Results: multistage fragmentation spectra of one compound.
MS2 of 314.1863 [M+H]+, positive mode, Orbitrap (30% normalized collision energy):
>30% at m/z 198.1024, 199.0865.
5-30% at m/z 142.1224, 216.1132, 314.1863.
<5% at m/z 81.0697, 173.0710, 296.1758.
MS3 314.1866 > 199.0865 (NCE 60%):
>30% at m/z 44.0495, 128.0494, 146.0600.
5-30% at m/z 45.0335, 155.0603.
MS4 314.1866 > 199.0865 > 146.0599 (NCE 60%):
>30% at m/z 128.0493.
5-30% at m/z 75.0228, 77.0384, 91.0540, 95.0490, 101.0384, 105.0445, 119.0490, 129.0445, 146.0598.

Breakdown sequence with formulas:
C18H24N3O2+ -(C6H13NO)-> C12H11N2O+ -(C3H3N)-> C9H8NO+
formula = C18H23N3O2
smiles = CC(C)CCC(=O)NCCNC(=O)c1ccc2ccccc2n1
